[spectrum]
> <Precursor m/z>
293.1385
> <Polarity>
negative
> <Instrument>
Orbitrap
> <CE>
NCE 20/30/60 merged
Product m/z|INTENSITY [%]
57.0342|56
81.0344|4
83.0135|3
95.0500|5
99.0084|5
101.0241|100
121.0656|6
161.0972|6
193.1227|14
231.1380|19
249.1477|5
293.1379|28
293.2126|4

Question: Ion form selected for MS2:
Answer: [M-H]-
Question: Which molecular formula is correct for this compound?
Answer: C16H22O5
Question: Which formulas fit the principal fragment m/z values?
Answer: 231.1380 C15H19O2-, 101.0241 C4H5O3-, 57.0342 C3H5O-
Question: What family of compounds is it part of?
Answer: Lipids and lipid-like molecules > Fatty Acyls > Fatty acids and conjugates
Question: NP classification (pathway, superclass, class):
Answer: Fatty acids; Eicosanoids
Question: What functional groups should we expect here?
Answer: carboxylic acid; ketone; alcohol
Question: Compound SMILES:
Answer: CC(=O)CCCC=CC1CC(=O)CC1C(O)C=CC(=O)O
Question: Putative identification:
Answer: (E)-4-hydroxy-4-[4-oxo-2-[(E)-6-oxohept-1-enyl]cyclopentyl]but-2-enoic acid
Question: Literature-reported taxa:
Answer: Mallotus nudiflorus, Cylindrocarpon obtusisporum
